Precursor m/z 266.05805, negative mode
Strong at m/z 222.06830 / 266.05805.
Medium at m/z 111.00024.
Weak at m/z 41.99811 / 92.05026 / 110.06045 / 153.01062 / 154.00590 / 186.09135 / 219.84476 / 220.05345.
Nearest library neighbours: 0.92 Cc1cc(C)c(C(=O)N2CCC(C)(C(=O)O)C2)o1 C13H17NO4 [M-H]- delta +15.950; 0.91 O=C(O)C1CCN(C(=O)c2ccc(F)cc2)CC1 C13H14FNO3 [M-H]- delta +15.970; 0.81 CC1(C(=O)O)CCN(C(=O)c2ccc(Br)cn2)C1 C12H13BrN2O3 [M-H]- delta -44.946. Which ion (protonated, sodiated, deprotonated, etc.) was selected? [M-H]-. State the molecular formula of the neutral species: C13H14ClNO3. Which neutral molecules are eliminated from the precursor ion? CO2 (carbon dioxide) to 222.06830. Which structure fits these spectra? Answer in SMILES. O=C(O)C1CCN(C(=O)c2ccc(Cl)cc2)CC1. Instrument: Orbitrap ID-X. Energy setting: NCE 20/30/60 merged.
